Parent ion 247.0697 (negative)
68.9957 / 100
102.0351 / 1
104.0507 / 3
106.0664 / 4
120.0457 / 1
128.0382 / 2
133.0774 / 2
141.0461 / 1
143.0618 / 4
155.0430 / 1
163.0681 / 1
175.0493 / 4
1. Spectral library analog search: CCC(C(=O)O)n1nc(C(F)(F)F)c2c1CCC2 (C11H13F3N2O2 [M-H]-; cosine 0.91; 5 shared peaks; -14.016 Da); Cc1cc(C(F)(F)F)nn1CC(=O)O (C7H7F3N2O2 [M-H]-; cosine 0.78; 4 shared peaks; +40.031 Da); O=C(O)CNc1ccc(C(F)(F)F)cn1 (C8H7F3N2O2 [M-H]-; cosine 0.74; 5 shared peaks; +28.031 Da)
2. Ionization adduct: [M-H]-
3. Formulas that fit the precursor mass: C8H8N8O2 (-0.2 ppm), C10H11F3N2O2 (-1.2 ppm), C12H15ClF2O (-3.9 ppm); 8 CHNOPSFCl formulas within 5 ppm
4. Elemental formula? C10H11F3N2O2
5. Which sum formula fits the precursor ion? C10H10F3N2O2-
6. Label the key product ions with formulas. 175.0493 C7H6F3N2-; 143.0618 C9H7N2-; 68.9957 CF3-
7. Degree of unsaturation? 5
8. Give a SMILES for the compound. CC(C(=O)O)n1nc(C(F)(F)F)c2c1CCC2
9. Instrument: Orbitrap ID-X
10. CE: NCE 60%
